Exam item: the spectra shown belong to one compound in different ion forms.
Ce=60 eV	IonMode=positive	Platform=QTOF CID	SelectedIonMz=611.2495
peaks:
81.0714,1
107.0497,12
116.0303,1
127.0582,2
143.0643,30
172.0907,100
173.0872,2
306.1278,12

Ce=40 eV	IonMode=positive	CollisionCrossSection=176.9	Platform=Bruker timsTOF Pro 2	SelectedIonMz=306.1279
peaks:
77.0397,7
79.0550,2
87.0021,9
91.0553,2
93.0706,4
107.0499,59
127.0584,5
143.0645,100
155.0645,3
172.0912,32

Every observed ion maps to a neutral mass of 305.1211 from 611.2495 as [2M+H]+; 305.1206 from 306.1279 as [M+H]+.
Question: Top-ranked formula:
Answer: C15H19N3O2S
Question: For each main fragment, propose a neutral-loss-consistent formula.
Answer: from the [M+H]+ precursor, 172.0912 C7H14N3S+; 143.0645 C6H11N2S+; 107.0499 C7H7O+; 87.0021 C2H3N2S+; 77.0397 C6H5+
Question: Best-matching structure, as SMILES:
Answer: CC(C)(C)c1nnc(CNC(=O)Cc2cccc(O)c2)s1
Question: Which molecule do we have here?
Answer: N-[(5-tert-butyl-1,3,4-thiadiazol-2-yl)methyl]-2-(3-hydroxyphenyl)acetamide
